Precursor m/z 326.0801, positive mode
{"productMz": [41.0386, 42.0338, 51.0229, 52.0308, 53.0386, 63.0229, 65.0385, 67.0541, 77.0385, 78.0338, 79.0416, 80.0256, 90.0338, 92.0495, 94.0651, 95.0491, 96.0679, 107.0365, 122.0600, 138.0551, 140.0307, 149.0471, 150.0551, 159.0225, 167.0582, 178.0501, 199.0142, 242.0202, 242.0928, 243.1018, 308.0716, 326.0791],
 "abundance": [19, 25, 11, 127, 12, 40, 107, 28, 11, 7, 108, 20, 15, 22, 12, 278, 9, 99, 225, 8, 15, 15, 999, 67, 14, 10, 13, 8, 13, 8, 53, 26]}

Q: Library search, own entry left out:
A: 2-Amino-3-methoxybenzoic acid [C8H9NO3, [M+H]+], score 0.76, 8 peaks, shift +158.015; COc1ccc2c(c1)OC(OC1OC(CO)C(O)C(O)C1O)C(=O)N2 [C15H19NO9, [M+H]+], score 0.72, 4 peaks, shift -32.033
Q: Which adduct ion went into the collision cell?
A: [M+H]+
Q: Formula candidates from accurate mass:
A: C13H15N3O5S (-1.3 ppm), C6H18ClF2N7S2 (+2.0 ppm), C8H15F4N3O4S (+2.7 ppm), C21H11NO3 (-3.3 ppm); 40 CHNOPSFCl formulas within 5 ppm
Q: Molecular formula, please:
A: C13H15N3O5S
Q: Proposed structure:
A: COc1ccc(C(=O)O)c(NS(=O)(=O)c2cn(C)nc2C)c1
Q: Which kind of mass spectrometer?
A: Orbitrap ID-X, MSn scans merged into one pseudo-MS2
Q: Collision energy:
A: stepped or merged NCE 15/20/40/60
